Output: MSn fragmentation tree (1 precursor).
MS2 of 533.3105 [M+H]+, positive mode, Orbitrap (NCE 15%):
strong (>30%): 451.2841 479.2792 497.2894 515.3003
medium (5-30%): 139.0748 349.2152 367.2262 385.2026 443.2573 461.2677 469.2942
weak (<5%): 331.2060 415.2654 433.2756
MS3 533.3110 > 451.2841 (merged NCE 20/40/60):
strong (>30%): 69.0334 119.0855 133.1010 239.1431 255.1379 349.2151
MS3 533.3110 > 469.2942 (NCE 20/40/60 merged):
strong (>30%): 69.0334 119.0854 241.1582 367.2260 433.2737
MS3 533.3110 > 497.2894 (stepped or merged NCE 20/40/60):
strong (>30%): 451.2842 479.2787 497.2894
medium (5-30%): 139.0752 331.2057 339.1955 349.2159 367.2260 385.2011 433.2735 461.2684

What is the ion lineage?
C30H45O8+ -(CH6O4)-> C29H39O4+
C30H45O8+ -(CH4O3)-> C29H41O5+
C30H45O8+ -(H4O2)-> C30H41O6+
{"formula": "C30H44O8", "class": "Lipids and lipid-like molecules / Prenol lipids", "smiles": "O=C(O)C(C)CC(=O)CC(C)C1CC(=O)C2(C)C3=C(C(=O)C(O)C12C)C1(C)CCC(O)C(C)(C)C1CC3O", "name": "Ganoderic Acid G"}
